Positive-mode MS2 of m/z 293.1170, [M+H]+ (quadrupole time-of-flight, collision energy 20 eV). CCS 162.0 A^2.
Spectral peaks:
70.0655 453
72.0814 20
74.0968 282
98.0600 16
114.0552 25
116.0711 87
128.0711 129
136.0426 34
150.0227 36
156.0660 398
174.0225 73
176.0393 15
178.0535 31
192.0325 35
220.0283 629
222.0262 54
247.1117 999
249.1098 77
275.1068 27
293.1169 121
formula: C11H20N2O5S
smiles: CCN(CC)S(=O)(=O)CC(=O)N1CCCC1C(=O)O
name: (2R)-1-[2-(diethylsulfamoyl)acetyl]pyrrolidine-2-carboxylic acid
